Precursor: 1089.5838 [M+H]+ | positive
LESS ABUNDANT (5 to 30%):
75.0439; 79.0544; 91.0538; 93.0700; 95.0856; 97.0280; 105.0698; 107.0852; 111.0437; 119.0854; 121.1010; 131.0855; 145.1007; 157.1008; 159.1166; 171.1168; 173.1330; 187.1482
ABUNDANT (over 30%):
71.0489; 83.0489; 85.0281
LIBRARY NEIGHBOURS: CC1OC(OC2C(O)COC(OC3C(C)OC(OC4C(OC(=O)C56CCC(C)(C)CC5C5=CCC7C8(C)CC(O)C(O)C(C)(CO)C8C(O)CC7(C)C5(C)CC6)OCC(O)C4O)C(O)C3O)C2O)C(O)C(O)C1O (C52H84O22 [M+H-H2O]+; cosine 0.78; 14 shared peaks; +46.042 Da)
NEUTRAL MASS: 1088.5767
FORMULA: C54H88O22
FRAGMENTS: 111.0437 C6H7O2+; 85.0281 C4H5O2+; 83.0489 C5H7O+; 75.0439 C3H7O2+; 71.0489 C4H7O+
RDBE: 11
SMILES: CC1OC(OC2C(OC3CCC4(C)C(CCC5(C)C4C=CC46OCC7(CCC(C)(C)CC74)C(OC4OC(C)C(O)C(O)C4O)CC56C)C3(C)CO)OC(CO)C(O)C2OC2OC(CO)C(O)C(O)C2O)C(O)C(O)C1O
INSTRUMENT: Orbitrap ID-X
COLLISION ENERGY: NCE 60%
